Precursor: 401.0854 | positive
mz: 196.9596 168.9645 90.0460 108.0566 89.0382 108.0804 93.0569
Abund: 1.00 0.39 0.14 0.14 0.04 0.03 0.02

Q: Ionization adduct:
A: [M+H]+
Q: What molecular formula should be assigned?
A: C20H21BrN2O2
Q: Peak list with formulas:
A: 196.9596 C8H6BrO+; 168.9645 C7H6Br+; 90.0460 C7H6+; 89.0382 C7H5+
Q: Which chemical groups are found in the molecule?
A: amide, benzene ring, pyrrolidine, aryl bromide
Q: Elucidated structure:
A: Cc1ccc(Br)c(C(=O)N2CCC(C(=O)N(C)c3ccccc3)C2)c1
Q: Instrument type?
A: Orbitrap ID-X
Q: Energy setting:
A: NCE 60
